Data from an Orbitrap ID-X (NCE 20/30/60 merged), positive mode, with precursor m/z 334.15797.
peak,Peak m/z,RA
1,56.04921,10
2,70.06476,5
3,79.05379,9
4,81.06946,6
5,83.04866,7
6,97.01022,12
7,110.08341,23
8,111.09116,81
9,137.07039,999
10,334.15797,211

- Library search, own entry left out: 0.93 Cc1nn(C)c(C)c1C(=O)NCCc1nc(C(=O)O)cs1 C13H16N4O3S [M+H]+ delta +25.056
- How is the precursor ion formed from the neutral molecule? [M+H]+
- What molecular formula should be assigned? C17H23N3O2S
- Inferred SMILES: Cc1nn(C)c(C)c1C(=O)NCC1(c2ccsc2)CCOCC1
